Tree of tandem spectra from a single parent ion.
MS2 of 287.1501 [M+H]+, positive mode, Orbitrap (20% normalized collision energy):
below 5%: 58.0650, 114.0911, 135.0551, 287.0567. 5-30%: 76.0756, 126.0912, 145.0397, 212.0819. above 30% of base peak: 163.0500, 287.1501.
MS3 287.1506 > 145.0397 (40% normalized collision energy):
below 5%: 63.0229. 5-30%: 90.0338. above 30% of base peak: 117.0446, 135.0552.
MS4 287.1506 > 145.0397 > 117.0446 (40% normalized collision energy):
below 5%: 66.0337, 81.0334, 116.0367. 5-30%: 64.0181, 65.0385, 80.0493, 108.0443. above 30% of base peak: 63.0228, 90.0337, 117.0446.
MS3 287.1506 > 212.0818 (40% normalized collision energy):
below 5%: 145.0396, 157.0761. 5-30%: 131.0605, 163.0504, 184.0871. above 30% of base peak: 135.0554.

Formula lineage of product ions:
C15H19N4O2+ -(C7H14N2O)-> C8H5N2O+ -(CO)-> C7H5N2+
C15H19N4O2+ -(C3H9NO)-> C12H10N3O+
1. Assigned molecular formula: C15H18N4O2
2. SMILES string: CN1CCOC2CN(C(=O)c3ccc4cc[nH]c4n3)CC21
